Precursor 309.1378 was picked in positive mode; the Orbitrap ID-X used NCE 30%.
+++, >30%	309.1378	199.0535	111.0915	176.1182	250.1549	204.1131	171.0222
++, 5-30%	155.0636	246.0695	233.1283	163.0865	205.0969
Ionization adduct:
[M+H]+
Formulas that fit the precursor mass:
C14H20N4O2S (-0.6 ppm), C12H22FN2O4P (+1.3 ppm), C9H21ClN8S (+2.2 ppm); 15 CHNOPSFCl formulas within 5 ppm
What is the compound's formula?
C14H20N4O2S
Which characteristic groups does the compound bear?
ester; pyrazole
Report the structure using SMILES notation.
CCOC(=O)C1=C(C)NC(=S)NC1c1cn(CC)nc1C
